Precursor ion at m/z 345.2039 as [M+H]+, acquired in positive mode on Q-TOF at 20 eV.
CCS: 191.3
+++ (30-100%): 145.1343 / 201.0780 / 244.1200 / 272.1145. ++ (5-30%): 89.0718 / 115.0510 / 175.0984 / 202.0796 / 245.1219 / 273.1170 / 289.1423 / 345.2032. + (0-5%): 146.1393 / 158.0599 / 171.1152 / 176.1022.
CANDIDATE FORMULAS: C17H24N6O2 (+1.6 ppm), C9H29ClN10S (-5.7 ppm), C18H33O2PS (+7.9 ppm); 38 CHNOPSFCl formulas within 10 ppm
FORMULA: C17H24N6O2
FRAGMENTS: 244.1200 C12H14N5O+, 201.0780 C10H9N4O+, 145.1343 C7H17N2O+
SMILES: CC(NC(=O)Nc1cnn(Cc2ccccn2)c1)C(=O)NC(C)(C)C
NAME: N-tert-butyl-2-[({1-[(pyridin-2-yl)methyl]-1H-pyrazol-4-yl}carbamoyl)amino]propanamide
